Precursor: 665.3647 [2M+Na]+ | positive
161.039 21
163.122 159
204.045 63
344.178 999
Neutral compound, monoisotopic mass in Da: 321.1875. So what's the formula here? C17H27N3OS. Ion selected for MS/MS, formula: C34H54N6NaO2S2+. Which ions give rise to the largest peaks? 344.178 C17H27N3NaOS+, 204.045 C9H11NNaOS+. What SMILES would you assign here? Cc1cc(C(C)NC(=O)N2CCC(N3CCCC3)C2)c(C)s1. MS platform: Bruker timsTOF Pro 2. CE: 60 eV. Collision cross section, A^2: 255.3.
